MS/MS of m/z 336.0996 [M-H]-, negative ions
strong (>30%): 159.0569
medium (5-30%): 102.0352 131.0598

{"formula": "C18H15N3O4", "smiles": "O=C(Cc1n[nH]c(=O)c2ccccc12)Nc1ccc2c(c1)OCCO2", "instrument": "Bruker timsTOF Pro 2", "collision_energy": "60 eV", "ccs": "185.9"}
